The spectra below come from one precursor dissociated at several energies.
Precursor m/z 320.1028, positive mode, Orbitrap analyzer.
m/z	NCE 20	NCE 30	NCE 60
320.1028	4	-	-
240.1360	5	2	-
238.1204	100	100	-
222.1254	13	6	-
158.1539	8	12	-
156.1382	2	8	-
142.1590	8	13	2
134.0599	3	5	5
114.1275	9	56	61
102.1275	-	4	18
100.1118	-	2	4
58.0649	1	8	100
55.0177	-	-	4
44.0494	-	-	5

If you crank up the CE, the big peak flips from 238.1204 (C9H21NO4P+) to 58.0649 (C3H8N+).
Precursor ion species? [M+H]+
List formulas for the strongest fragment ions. 238.1204 C9H21NO4P+; 222.1254 C9H21NO3P+; 158.1539 C9H20NO+; 142.1590 C9H20N+; 114.1275 C7H16N+; 102.1275 C6H16N+; 58.0649 C3H8N+
What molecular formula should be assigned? C9H23NO7P2
Structural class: Organic acids and derivatives > Organic phosphonic acids and derivatives > Bisphosphonates
What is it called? Ibandronic Acid
Structure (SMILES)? CCCCCN(C)CCC(O)(P(=O)(O)O)P(=O)(O)O
